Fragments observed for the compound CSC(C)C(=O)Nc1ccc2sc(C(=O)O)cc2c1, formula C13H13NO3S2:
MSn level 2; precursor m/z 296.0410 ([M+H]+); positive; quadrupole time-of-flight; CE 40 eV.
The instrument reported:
75.0273 100 C3H7S+
104.0505 7
106.0659 10
117.0576 11
133.0112 7 C8H5S+
134.0188 8 C8H6S+
143.0733 9
148.0222 71 C8H6NS+
149.0307 28 C8H7NS+
150.0381 30 C8H8NS+
174.0378 7 C10H8NS+
176.0171 35 C9H6NOS+
176.0537 24 C10H10NS+
194.0279 60 C9H8NO2S+
202.0323 8 C11H8NOS+
220.0428 12 C11H10NO2S+
